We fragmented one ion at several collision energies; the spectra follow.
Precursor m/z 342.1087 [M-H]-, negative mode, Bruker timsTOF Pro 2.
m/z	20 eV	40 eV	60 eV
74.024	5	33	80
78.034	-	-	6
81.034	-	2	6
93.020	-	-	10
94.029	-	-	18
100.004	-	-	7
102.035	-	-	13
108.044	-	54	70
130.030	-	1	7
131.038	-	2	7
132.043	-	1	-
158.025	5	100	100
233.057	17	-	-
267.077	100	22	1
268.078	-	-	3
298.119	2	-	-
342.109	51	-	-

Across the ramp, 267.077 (C15H11N2O3-) is the base peak at the low end and 158.025 (C9H4NO2-) at the high end.
What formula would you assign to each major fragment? 267.077 C15H11N2O3-; 233.057 C11H9N2O4-; 158.025 C9H4NO2-; 108.044 C6H6NO-; 102.035 C7H4N-; 94.029 C5H4NO-; 74.024 C2H4NO2-
So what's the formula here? C17H17N3O5
What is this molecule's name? 2-{2-[4-(1-methyl-6-oxo-1,6-dihydropyridine-2-amido)phenyl]acetamido}acetic acid
Report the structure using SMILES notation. Cn1c(C(=O)Nc2ccc(CC(=O)NCC(=O)O)cc2)cccc1=O
